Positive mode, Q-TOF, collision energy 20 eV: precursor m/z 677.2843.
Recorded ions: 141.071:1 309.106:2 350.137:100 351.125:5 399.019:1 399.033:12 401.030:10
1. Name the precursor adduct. [2M+Na]+
2. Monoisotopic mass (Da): 327.1471
3. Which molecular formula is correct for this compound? C19H21NO4
4. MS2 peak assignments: 350.137 C19H21NNaO4+
5. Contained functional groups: amide; benzene ring; pyrrolidine; furan
6. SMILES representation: N1(C(=O)CCc2ccco2)CCCC1c1ccc2c(c1)OCCO2
